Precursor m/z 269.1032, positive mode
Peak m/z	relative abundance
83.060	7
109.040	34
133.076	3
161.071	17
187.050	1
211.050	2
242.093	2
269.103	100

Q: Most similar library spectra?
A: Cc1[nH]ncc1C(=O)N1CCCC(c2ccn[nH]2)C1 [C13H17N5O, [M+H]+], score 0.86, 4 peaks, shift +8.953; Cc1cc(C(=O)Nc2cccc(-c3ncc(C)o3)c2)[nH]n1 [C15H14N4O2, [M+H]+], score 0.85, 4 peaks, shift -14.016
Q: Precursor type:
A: [M+H]+
Q: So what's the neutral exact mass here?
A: 268.0960
Q: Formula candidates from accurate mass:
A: C14H12N4O2 (-0.4 ppm), C11H21FO2S2 (-2.9 ppm), C9H12F4N4O (+4.5 ppm); 12 CHNOPSFCl formulas within 5 ppm
Q: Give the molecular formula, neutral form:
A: C14H12N4O2
Q: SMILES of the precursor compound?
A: Cc1[nH]ncc1C(=O)Nc1cccc(-c2cnco2)c1
Q: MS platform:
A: Orbitrap ID-X
Q: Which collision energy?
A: 20% (normalized)
